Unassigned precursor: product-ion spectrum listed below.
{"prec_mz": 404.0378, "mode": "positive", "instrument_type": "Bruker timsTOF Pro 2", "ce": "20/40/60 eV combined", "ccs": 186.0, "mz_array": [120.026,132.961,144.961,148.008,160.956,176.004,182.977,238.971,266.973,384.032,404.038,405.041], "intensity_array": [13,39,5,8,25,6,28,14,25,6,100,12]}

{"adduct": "[M+H]+", "formula": "C16H13Cl2F2N3O3", "smiles": "O=C(c1ccc(Oc2cccc(Cl)c2Cl)nn1)N1CCOCC(F)(F)C1"}
